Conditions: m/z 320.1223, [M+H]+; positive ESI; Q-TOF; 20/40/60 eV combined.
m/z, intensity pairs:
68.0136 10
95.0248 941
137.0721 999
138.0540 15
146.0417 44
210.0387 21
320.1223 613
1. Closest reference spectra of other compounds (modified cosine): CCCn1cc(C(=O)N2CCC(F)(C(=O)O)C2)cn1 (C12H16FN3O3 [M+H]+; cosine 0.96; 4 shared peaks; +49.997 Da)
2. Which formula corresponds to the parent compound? C13H16F3N3O3
3. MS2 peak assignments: 146.0417 C6H6F2NO+
4. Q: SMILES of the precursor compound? CCCn1cc(C(=O)N2CCC(C(=O)O)(C(F)(F)F)C2)cn1
